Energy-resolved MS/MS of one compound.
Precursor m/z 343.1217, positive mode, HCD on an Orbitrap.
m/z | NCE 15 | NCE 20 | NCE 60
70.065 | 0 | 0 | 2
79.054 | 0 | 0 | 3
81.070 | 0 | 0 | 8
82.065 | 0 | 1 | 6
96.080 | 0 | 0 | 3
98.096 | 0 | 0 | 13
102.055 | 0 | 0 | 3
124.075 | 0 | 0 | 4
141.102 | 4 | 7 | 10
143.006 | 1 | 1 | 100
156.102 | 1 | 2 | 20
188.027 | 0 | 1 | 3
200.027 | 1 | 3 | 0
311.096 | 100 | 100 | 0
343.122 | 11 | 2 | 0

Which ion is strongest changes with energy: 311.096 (C15H17ClFN2O2+) at the low end, 143.006 (C7H5ClF+) at the high end.
1. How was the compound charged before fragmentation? [M+H]+
2. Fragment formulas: 311.096 C15H17ClFN2O2+, 156.102 C8H14NO2+, 143.006 C7H5ClF+, 141.102 C7H13N2O+, 98.096 C6H12N+
3. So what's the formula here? C16H20ClFN2O3
4. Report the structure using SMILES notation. COC(=O)N1CCC(CNC(=O)Cc2c(F)cccc2Cl)CC1
